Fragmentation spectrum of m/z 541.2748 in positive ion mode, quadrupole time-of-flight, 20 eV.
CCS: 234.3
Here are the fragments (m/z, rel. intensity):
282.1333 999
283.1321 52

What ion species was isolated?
[2M+Na]+
Formula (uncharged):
C13H17N5O
Which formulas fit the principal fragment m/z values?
282.1333 C13H17N5NaO+
